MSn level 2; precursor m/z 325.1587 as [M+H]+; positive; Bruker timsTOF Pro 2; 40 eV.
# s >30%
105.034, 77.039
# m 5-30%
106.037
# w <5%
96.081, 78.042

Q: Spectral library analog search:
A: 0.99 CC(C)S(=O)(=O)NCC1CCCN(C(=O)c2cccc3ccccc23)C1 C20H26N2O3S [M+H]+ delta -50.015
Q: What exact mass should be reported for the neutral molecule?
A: 324.1508
Q: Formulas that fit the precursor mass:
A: C16H24N2O3S (+2.0 ppm), C11H19F3N6O2 (-2.3 ppm), C21H21FO2 (-3.5 ppm), C19H20F4 (+4.0 ppm); 40 CHNOPSFCl formulas within 10 ppm
Q: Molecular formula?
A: C16H24N2O3S
Q: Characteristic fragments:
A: 105.034 = benzoyl; 77.039 = phenyl
Q: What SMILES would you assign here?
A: CCCS(=O)(=O)NCC1CCN(C(=O)c2ccccc2)CC1
